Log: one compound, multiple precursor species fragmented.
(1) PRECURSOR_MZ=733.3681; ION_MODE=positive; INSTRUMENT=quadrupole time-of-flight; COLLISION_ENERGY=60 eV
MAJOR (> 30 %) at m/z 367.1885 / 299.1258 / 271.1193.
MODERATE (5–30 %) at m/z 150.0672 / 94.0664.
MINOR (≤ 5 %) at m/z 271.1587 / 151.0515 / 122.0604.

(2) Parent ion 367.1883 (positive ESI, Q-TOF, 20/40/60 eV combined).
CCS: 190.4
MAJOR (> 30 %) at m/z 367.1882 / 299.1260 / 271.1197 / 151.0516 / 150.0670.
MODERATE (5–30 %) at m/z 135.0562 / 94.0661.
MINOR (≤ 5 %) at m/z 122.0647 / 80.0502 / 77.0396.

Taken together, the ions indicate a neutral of 366.1804 from 733.3681 as [2M+H]+; 366.1810 from 367.1883 as [M+H]+.
- Composition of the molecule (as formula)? C19H22N6O2
- Fragment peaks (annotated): from the [2M+H]+ precursor, 367.1885 C19H23N6O2+; 299.1258 C14H15N6O2+; 150.0672 C7H8N3O+
- Structure, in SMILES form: Cn1ccc(-c2noc(C3CCc4nnn(C5CCCC5)c4C3)n2)cc1=O
